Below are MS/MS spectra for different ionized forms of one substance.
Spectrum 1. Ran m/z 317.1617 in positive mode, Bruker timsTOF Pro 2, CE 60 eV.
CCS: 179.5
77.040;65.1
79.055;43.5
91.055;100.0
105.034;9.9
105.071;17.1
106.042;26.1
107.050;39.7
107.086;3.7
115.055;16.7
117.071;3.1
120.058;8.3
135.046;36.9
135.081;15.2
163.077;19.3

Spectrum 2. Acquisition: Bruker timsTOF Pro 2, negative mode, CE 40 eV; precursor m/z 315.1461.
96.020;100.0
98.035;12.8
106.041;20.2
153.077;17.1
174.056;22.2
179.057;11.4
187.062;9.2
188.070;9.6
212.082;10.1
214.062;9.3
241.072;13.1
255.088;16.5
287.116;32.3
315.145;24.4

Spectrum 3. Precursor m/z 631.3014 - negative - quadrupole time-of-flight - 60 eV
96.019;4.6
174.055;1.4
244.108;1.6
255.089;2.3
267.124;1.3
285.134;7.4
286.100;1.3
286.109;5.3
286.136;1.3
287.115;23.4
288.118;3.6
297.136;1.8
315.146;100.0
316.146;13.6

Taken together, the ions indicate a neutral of 316.1544 from 317.1617 as [M+H]+, 316.1534 from 315.1461 as [M-H]-, 316.1543 from 631.3014 as [2M-H]-.
1. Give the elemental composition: C16H20N4O3
2. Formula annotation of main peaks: from the [M-H]- precursor, 287.116 C14H15N4O3-, 174.056 C10H8NO2-, 153.077 C6H9N4O-, 106.041 C5H4N3-, 96.020 C3H2N3O-
3. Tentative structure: CCOc1cc(C(=O)NC2CCOC2c2ncn[nH]2)ccc1C
